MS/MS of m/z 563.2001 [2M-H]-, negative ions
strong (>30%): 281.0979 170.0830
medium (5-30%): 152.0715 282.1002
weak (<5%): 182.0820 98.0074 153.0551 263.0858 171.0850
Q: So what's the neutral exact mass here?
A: 282.1038
Q: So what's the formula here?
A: C13H18N2O3S
Q: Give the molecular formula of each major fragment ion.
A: 182.0820 C9H12NO3-; 170.0830 C8H12NO3-; 152.0715 C8H10NO2-
Q: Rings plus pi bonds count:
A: 6
Q: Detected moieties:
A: carboxylic acid; amide; thiazole
Q: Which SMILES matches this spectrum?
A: O=C(O)C1CCC(C(=O)NCCc2nccs2)CC1
Q: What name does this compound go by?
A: (1r,4r)-4-{[2-(1,3-thiazol-2-yl)ethyl]carbamoyl}cyclohexane-1-carboxylic acid
Q: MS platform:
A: Bruker timsTOF Pro 2
Q: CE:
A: 20/40/60 eV combined
Q: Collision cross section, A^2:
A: 237.4
